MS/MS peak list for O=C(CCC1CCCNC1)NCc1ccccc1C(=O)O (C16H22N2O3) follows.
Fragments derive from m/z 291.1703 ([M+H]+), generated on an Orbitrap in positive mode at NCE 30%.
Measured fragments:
**BIG PEAKS (over 30%)** 96.0804, 140.1066, 152.0702
**MID-SIZE PEAKS (5 to 30%)** 134.0597, 135.0437, 291.1703
**SMALL PEAKS (up to 5%)** 158.1171
